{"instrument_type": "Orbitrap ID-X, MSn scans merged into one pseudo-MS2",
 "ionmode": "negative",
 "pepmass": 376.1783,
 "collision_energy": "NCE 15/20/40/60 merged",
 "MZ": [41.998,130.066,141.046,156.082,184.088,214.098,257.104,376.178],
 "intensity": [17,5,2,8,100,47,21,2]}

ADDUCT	[M-H]-
FORMULA	C21H23N5O2
FRAGMENTS	257.104 C13H13N4O2-; 214.098 C12H12N3O-; 184.088 C11H10N3-; 41.998 CNO-
DIAGNOSTIC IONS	41.998 = cyanate
SMILES	Cc1cnccc1CCNC(=O)Nc1cccc(-c2n[nH]c3c2COCC3)c1
